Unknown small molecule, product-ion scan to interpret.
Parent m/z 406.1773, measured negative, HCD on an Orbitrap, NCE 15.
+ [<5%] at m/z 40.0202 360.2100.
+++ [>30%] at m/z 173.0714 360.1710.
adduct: [M+HCOO]-
neutral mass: 361.1790
precursor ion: C23H24N3O4-
fragments: 360.1710 C22H22N3O2-; 173.0714 C10H9N2O-
neutral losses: CH2O2 (formic acid from the adduct) to 360.1710
formula: C22H23N3O2
rdbe: 13
groups: urea; benzene ring; pyridine
smiles: Cn1c(=O)ccc2ccc(NC(=O)NC3(C)CCCc4ccccc43)cc21
